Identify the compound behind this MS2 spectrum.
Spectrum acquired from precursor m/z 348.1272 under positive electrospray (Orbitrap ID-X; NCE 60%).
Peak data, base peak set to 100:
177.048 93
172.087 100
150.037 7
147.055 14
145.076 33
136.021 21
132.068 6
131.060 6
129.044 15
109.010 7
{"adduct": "[M+H]+", "formula": "C19H17N5S", "smiles": "c1ccc2nc(N3CCN(c4nsc5ccccc45)CC3)cnc2c1"}
